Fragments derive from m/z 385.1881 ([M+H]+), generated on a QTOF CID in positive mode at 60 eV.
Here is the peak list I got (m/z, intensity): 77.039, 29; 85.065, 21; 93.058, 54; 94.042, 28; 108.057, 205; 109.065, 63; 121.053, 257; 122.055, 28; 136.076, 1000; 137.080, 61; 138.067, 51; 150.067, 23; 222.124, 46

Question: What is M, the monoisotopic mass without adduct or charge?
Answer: 384.1798
Question: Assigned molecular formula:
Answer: C20H24N4O4
Question: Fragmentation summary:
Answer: 222.124 C11H16N3O2+, 138.067 C6H8N3O+, 136.076 C8H10NO+, 108.057 C5H6N3+, 93.058 C6H7N+
Question: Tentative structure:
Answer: C1COC(Cn2cc(NC(=O)C3CC(=O)N(c4ccc(OC)cc4)C3)cn2)C1
